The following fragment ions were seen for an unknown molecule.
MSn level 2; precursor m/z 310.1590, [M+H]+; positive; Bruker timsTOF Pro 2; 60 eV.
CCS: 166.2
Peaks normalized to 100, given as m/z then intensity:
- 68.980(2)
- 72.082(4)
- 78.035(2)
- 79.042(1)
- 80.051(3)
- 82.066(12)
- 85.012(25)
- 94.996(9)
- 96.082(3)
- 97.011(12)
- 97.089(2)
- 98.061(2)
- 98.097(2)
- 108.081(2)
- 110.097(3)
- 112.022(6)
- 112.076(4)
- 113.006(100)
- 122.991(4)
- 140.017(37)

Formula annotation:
C15H23N3O2S
SMILES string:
CCN1CCC2OCCN(Cc3cc(C(N)=O)cs3)C2C1
